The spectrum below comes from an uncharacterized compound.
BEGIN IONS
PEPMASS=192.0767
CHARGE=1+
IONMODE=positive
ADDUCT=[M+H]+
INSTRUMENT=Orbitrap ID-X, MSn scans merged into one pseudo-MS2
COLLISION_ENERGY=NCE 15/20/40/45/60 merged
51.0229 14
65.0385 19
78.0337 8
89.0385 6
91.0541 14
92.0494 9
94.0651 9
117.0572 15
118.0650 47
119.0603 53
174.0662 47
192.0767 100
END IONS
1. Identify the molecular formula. C9H9N3O2
2. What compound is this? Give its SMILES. Cn1ccc(-c2cc(C(=O)O)[nH]n2)c1
